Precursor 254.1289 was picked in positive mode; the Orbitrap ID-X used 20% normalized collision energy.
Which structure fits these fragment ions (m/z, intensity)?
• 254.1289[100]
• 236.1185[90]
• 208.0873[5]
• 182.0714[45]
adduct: [M+H]+
formula: C15H15N3O
fragments: 236.1185 C15H14N3+; 208.0873 C13H10N3+; 182.0714 C11H8N3+
smiles: N#Cc1cc2ccccc2nc1N1CCC(O)CC1
